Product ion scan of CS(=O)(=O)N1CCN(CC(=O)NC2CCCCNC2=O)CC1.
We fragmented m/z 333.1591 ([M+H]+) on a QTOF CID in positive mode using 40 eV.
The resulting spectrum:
> 30 %: [177.070]
5–30 %: [97.076 / 179.066]
